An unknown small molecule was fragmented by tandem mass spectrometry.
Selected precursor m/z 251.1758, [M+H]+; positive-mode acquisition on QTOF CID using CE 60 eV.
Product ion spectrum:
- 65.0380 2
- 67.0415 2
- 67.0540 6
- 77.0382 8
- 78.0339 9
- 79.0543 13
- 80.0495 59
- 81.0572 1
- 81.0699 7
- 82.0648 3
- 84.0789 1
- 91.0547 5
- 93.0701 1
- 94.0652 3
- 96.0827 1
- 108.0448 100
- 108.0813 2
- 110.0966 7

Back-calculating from [M+H]+, 251.1758 - 1.0073 yields a neutral mass of 250.1685 Da.
Within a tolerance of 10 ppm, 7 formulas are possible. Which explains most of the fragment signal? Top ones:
C7H22N8S -1.2 ppm, 56%
C14H22N2O2 +1.6 ppm, 100%
C9H23ClN6 +5.0 ppm, 44%
C7H19FN8O +7.7 ppm, 12%
Best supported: C14H22N2O2, mass error +1.6 ppm, RDBE 5.
The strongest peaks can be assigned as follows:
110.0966 C7H12N+, loss of C7H11NO2
108.0448 C6H6NO+, loss of C8H17NO
81.0699 C6H9+, loss of C8H14N2O2
80.0495 C5H6N+, loss of C9H17NO2
79.0543 C6H7+, loss of C8H16N2O2
78.0339 C5H4N+, loss of C9H19NO2
67.0540 C5H7+, loss of C9H16N2O2
Taken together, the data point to CC(CO)C1CCN(C(=O)c2cccn2C)CC1 (C14H22N2O2).
